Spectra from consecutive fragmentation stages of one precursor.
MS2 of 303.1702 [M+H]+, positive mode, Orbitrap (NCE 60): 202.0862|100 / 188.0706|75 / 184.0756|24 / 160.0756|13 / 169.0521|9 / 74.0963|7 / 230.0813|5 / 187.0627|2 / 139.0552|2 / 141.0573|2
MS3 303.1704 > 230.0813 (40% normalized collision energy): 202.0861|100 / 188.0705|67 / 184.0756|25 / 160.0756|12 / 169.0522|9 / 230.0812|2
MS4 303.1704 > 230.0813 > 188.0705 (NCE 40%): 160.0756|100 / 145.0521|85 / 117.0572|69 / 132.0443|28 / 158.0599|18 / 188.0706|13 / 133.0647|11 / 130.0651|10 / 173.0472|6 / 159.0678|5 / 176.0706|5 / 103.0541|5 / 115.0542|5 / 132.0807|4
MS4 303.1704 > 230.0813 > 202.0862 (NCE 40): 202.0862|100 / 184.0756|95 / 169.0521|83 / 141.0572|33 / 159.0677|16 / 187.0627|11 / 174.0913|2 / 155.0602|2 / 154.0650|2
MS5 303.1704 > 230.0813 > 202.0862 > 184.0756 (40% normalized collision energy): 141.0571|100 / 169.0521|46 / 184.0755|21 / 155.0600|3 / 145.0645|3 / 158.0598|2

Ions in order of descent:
C17H23N2O3+ -(C4H11N)-> C13H12NO3+ -(C2H2O)-> C11H10NO2+
C17H23N2O3+ -(C4H11N)-> C13H12NO3+ -(CO)-> C12H12NO2+ -(H2O)-> C12H10NO+
1. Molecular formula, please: C17H22N2O3
2. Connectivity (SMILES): CCCN(C)C(=O)CCc1cc2cc(OC)ccc2[nH]c1=O
